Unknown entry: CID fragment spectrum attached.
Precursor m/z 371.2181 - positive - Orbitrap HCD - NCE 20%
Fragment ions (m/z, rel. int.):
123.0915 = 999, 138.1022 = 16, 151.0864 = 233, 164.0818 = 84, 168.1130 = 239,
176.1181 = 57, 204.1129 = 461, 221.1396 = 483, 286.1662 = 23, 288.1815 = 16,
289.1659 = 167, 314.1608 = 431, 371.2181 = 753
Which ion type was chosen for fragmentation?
[M+H]+
Computed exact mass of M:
370.2117
m/z 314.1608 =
C16H20N5O2+
The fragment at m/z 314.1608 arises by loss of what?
C3H7N
Elemental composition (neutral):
C19H26N6O2
RDBE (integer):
10
Canonical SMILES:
Cc1nn(C)c(C)c1CC(=O)NC1CC(=O)N(C2CC2)C1c1ccnn1C
